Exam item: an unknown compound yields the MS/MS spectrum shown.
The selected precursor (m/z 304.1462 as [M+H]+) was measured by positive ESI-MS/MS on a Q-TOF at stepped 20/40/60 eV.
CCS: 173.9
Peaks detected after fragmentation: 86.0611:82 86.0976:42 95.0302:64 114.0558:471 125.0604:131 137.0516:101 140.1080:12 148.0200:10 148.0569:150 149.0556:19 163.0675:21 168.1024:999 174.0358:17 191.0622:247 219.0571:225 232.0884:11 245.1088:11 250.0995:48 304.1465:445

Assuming [M+H]+, subtracting the adduct gives 304.1462 - 1.0073 = 303.1389 Da for the neutral.
formula_candidates=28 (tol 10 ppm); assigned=C16H18FN3O2; error=+2.0 ppm; rdbe=9
Assign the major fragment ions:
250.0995 C12H13FN3O2+, loss of C4H6
219.0571 C11H8FN2O2+, loss of C5H11N
191.0622 C10H8FN2O+, loss of C6H11NO
137.0516 C7H6FN2+, loss of C9H13NO2
95.0302 C6H4F+, loss of C10H15N3O2
86.0976 C5H12N+, loss of C11H7FN2O2
86.0611 C4H8NO+, loss of C12H11FN2O
Putative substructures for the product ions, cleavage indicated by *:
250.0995 *N(C)C(=O)CCc1nc(-c2ccc(F)cc2)no1
219.0571 *C(=O)CCc1nc(-c2ccc(F)cc2)no1
191.0622 *CCc1nc(-c2ccc(F)cc2)no1
95.0302 *c1ccc(F)cc1
Assigned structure CN(C(=O)CCc1nc(-c2ccc(F)cc2)no1)C1CCC1; molecular formula C16H18FN3O2.
